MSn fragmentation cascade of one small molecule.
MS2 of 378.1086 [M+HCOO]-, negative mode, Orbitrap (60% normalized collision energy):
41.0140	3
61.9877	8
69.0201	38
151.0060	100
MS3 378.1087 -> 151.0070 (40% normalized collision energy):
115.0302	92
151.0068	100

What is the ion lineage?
C15H17ClN7O3- -(C8H13N5O3)-> C7H4ClN2-
- Best-fit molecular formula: C14H16ClN7O
- Annotated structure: O=C(CCCn1cnnn1)NCCn1cnc2cc(Cl)ccc21
